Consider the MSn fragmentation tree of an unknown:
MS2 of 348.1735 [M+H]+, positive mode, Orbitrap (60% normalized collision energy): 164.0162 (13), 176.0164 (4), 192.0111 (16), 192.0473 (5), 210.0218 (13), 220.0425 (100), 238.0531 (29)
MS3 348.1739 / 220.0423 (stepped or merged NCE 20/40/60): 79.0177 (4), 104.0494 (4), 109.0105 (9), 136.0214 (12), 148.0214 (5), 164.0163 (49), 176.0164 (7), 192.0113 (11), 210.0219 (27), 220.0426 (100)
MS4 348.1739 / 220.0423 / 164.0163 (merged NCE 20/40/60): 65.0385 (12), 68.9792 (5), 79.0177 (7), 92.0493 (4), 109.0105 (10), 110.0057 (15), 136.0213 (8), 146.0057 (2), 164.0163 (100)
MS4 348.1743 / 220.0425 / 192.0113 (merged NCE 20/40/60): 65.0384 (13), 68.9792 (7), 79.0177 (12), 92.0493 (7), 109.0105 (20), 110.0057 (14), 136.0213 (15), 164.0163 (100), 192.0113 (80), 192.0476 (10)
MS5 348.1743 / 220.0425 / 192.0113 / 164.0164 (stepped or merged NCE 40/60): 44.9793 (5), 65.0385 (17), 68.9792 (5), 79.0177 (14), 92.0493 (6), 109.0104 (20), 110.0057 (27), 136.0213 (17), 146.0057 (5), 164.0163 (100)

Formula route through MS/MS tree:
C18H26N3O2S+, minus C7H16N2 gives C11H10NO2S+, minus C3H4O gives C8H6NOS+
C18H26N3O2S+, minus C7H16N2 gives C11H10NO2S+, minus C2H4 gives C9H6NO2S+, minus CO gives C8H6NOS+
{"formula": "C18H25N3O2S", "name": "5-ETHYL-2-METHYL-3-[4-(PROPAN-2-YL)PIPERAZINE-1-CARBONYL]-4H,5H-THIENO[3,2-C]PYRIDIN-4-ONE", "smiles": "Cc1sc2ccn(CC)c(=O)c2c1C(=O)N1CCN(C(C)C)CC1"}
